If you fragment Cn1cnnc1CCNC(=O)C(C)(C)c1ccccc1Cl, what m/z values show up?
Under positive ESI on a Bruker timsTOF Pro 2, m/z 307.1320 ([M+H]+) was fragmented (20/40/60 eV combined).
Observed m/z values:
> 30 %	110.0719 / 125.0158 / 307.1327
5–30 %	98.0718 / 127.0984 / 137.0829 / 153.0471 / 289.1224
≤ 5 %	89.0393 / 97.0640
